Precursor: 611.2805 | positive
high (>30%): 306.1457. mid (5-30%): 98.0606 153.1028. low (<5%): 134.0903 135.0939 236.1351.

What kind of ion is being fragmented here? [2M+H]+
Assigned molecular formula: C15H19N3O4
Identify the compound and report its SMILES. Cc1ccc(N2CCN(C(=O)C3CCC(=O)N3C)CC2=O)o1
Instrument: Bruker timsTOF Pro 2
Energy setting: 20/40/60 eV combined
CCS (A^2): 258.7
